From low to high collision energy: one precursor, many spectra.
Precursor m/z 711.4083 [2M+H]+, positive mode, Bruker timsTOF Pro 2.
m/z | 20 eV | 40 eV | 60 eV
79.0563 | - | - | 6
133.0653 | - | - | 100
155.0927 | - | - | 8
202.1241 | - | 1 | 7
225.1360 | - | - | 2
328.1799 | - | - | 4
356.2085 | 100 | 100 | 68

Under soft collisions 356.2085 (C19H26N5O2+) leads; under hard collisions 133.0653 (C9H9O+) leads.
FORMULA: C19H25N5O2
SMILES: CCc1ccccc1C(=O)N1CCC(N(C)Cc2cc(=O)[nH]c(N)n2)C1
NAME: 2-amino-6-({[1-(2-ethylbenzoyl)pyrrolidin-3-yl](methyl)amino}methyl)-3,4-dihydropyrimidin-4-one
